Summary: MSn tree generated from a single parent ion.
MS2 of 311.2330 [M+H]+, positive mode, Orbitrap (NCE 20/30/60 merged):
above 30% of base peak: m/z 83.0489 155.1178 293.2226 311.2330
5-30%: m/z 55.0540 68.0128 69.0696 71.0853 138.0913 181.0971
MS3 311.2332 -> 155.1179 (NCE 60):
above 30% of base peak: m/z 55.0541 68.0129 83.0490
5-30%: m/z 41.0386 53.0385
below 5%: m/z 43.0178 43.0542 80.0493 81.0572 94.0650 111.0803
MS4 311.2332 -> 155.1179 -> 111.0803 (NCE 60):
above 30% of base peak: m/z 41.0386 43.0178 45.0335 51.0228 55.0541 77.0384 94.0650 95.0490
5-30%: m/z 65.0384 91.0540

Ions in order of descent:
C17H31N2O3+ -(C9H16O2)-> C8H15N2O+ -(CH4N2)-> C7H11O+
{"formula": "C17H30N2O3", "smiles": "CCCCCC(O)CCC(=O)NNC1=CC(=O)CC(C)(C)C1"}
